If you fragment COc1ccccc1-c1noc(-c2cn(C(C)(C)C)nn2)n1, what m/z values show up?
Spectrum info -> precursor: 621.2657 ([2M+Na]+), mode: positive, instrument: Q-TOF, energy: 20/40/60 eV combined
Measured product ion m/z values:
- INTENSE (above 30% of base peak): 322.1281
- MODERATE (5-30%): 266.0656
